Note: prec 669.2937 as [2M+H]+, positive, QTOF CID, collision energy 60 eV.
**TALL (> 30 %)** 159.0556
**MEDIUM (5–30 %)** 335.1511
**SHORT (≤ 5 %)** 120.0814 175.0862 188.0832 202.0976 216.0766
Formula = C19H18N4O2
Fragments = 335.1511 C19H19N4O2+, 216.0766 C11H10N3O2+, 202.0976 C11H12N3O+, 159.0556 C9H7N2O+, 120.0814 C8H10N+
Smiles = c1cc2c(cc1C(=O)N1CCN(c3ccccc3)C(=O)C1)ncn2C
